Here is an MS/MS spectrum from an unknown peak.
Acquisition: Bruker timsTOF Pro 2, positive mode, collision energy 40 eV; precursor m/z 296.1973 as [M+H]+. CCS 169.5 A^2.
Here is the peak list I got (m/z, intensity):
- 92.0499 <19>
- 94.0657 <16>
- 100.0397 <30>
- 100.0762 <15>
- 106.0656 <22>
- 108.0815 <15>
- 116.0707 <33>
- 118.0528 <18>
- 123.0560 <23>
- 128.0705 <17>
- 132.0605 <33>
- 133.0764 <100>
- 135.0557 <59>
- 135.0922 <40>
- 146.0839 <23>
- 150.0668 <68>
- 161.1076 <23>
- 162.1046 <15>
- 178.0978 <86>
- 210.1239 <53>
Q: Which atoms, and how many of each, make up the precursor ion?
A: C15H26N3O3+
Q: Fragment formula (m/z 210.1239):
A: C10H16N3O2+
Q: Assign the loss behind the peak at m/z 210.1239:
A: C5H10O
Q: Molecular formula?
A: C15H25N3O3
Q: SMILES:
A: CCN(CC(OC)OC)C(=O)c1c(C2CCC2)cnn1C
Q: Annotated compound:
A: 4-cyclobutyl-N-(2,2-dimethoxyethyl)-N-ethyl-1-methyl-1H-pyrazole-5-carboxamide
